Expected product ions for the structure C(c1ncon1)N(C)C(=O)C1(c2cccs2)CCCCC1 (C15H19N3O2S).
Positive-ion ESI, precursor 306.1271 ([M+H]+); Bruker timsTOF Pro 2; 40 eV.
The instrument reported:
large [over 30%]	97.0114 [C5H5S+] 165.0741 [C10H13S+]
medium [5 to 30%]	81.0710 [C6H9+] 123.0271 [C7H7S+]
